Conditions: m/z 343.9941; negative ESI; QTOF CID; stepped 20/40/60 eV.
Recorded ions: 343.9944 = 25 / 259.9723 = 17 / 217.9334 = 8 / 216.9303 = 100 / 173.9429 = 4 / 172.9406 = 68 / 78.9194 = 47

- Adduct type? [M-H]-
- What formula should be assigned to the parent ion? C13H12BrFNO4-
- Any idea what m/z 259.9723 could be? C9H8BrFNO2-
- From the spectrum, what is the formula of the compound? C13H13BrFNO4
- Functional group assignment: carboxylic acid, amide, benzene ring, morpholine, aryl fluoride, aryl bromide
- Top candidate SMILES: O=C(O)CC1CN(C(=O)c2ccc(Br)c(F)c2)CCO1
